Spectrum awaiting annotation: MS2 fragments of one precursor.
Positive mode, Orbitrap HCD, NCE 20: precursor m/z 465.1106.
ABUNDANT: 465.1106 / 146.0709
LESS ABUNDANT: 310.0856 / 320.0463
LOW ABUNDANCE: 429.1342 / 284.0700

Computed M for [M+H]+: 465.1106 - 1.0073 = 464.1033
Mass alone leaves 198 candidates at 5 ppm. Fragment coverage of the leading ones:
C19H21ClN6O4S -0.1 ppm, 100%
C22H18Cl2N8 +0.4 ppm, 100%
C17H15ClF2N10O2 -0.6 ppm, 100%
C18H23Cl2FN4O5 +0.8 ppm, 100%
Tied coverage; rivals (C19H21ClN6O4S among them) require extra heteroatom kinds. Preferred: C22H18Cl2N8, +0.4 ppm, RDBE 17.
Working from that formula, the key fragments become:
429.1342 C22H18ClN8+, loss of hydrogen chloride (ClH)
320.0463 C14H12Cl2N5+, loss of C8H7N3
310.0856 C16H13ClN5+, loss of C6H6ClN3
146.0709 C8H8N3+, loss of C14H11Cl2N5
Everything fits Cc1cnc(-c2cnc(NCCNc3ccc(C#N)cn3)nc2-c2ccc(Cl)cc2Cl)[nH]1, a C22H18Cl2N8 molecule.
